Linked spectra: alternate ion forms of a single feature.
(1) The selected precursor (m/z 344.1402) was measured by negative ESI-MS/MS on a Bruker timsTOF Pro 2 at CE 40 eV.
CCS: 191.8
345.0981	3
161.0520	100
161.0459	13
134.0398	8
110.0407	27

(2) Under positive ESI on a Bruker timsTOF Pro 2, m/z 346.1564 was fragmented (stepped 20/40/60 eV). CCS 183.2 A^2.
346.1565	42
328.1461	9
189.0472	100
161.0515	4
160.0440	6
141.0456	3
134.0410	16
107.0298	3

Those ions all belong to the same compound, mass 345.1475 from 344.1402 as [M-H]-, 345.1491 from 346.1564 as [M+H]+.
1. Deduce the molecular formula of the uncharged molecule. C18H20FN3O3
2. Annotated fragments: from the [M-H]- precursor, 161.0520 C9H6FN2-
3. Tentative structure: O=C(O)CC1CCCN(C(=O)c2ccn(-c3ccc(F)cc3)n2)CC1
